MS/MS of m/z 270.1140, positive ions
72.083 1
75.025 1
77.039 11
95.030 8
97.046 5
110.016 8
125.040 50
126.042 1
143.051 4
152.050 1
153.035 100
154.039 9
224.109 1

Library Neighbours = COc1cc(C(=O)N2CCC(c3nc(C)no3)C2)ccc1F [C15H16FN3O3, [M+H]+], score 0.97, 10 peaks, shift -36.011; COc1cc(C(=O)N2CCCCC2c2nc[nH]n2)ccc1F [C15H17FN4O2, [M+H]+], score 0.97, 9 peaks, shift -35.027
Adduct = [M+H]+
Neutral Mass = 269.1063
Candidate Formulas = C13H16FNO4 (+1.4 ppm), C10H17F2NO5 (-2.8 ppm), C7H17FN5O3P (+5.3 ppm), C13H19NO3S (-6.8 ppm); 19 CHNOPSFCl formulas within 10 ppm
Formula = C13H16FNO4
Diagnostic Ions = 77.039 = phenyl
Smiles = COc1cc(C(=O)NCC(C)(C)C(=O)O)ccc1F
Instrument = Bruker timsTOF Pro 2
Collision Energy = 40 eV
Ccs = 229.6
